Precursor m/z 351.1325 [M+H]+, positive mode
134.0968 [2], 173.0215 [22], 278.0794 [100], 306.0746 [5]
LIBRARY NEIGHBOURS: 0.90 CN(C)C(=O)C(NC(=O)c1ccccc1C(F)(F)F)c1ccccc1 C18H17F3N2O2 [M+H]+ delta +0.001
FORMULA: C18H17F3N2O2
NEUTRAL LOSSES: C2H7N (dimethylamine or ethylamine) to 306.0746
SMILES: CN(C)C(=O)C(NC(=O)c1ccc(C(F)(F)F)cc1)c1ccccc1
NAME: N,N-dimethyl-2-phenyl-2-{[4-(trifluoromethyl)phenyl]formamido}acetamide
INSTRUMENT: Bruker timsTOF Pro 2
COLLISION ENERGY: 20 eV
CCS: 179.1
